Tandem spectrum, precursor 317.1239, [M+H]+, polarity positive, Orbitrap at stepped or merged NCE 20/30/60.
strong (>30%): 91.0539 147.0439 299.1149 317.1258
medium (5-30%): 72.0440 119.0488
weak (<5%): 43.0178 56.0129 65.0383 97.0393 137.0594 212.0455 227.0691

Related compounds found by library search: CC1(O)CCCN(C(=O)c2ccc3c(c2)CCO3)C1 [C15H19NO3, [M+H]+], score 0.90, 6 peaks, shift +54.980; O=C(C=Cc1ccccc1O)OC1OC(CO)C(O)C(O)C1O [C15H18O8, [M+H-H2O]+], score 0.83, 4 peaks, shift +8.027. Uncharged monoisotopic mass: 316.1172. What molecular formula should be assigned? C15H16N4O4. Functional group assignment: amide, ketone, methoxy, benzene ring. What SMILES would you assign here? COc1nc(CNC(=O)c2ccc(C(C)=O)cc2)nc(OC)n1.
